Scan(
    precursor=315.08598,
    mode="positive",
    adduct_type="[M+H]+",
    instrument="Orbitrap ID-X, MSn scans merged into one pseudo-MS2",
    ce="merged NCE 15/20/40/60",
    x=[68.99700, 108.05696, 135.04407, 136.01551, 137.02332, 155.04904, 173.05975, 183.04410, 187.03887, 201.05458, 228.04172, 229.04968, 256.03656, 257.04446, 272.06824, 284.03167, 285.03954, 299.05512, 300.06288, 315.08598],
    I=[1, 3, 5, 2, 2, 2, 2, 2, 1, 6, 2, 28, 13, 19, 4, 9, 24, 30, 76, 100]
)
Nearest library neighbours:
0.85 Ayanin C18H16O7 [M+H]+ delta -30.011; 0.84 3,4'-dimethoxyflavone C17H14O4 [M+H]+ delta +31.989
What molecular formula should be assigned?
C17H14O6
For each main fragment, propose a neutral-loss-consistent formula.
300.06288 C16H12O6+, 299.05512 C16H11O6+, 285.03954 C15H9O6+, 284.03167 C15H8O6+, 272.06824 C15H12O5+, 257.04446 C14H9O5+, 256.03656 C14H8O5+, 135.04407 C8H7O2+
Neutral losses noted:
CH3 (a methyl radical) to 300.06288
Q: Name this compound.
Ermanin
Structure, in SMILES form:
COc1ccc(-c2oc3cc(O)cc(O)c3c(=O)c2OC)cc1
What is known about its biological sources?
Tanacetum microphyllum, Agnorhiza bolanderi and 7 more
